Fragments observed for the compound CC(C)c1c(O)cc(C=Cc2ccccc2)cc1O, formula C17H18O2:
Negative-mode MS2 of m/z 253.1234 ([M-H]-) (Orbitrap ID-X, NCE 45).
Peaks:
83.0496 1000; 169.0654 124; 209.1323 138; 211.0756 308; 253.1226 180
